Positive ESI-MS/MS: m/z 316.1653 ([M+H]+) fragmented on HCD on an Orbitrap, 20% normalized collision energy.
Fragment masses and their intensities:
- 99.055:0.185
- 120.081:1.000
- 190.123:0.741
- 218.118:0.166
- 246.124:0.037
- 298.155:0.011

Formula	C17H21N3O3
Smiles	Cc1cc(NC(=O)C(Cc2ccccc2)NC(=O)C(C)C)no1
